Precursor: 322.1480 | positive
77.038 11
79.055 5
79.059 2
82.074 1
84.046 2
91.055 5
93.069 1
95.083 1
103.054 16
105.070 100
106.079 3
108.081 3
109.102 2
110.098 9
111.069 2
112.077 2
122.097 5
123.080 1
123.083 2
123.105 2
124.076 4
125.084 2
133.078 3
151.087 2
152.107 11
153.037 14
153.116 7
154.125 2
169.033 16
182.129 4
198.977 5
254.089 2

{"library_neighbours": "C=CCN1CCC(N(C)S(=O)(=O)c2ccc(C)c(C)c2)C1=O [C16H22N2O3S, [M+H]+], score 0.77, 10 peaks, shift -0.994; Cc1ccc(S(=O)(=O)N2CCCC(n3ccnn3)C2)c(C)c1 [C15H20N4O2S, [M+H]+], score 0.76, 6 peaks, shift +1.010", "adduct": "[M+H-H2O]+", "formula": "C17H25NO4S", "precursor_ion": "C17H24NO3S+", "rdbe": "6", "smiles": "Cc1ccc(S(=O)(=O)N2CCOCC2C2CCCC2O)cc1C", "instrument": "Bruker timsTOF Pro 2", "collision_energy": "40 eV", "ccs": "174.5"}
